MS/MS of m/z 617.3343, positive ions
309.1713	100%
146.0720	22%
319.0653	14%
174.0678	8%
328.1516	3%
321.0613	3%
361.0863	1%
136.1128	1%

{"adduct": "[2M+H]+", "neutral_mass": "308.1637", "formula": "C18H20N4O", "precursor_ion": "C36H41N8O2+", "fragments": "309.1713 C18H21N4O+, 174.0678 C9H8N3O+, 146.0720 C8H8N3+", "smiles": "Cc1cc(C)c(NC(=O)CN(C)c2ccc(C#N)nc2)c(C)c1", "name": "2-[(6-cyanopyridin-3-yl)(methyl)amino]-N-(2,4,6-trimethylphenyl)acetamide", "instrument": "Bruker timsTOF Pro 2", "collision_energy": "20/40/60 eV combined", "ccs": "245.4"}
